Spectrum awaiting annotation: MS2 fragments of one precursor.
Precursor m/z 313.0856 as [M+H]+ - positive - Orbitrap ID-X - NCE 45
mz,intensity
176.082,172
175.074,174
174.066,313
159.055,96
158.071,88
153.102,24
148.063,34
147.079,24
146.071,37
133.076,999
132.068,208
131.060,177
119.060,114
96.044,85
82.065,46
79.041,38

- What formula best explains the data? C16H13ClN4O
- Translate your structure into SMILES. C(=NNC(=O)c1c(C)nc2ccccn12)c1ccccc1Cl
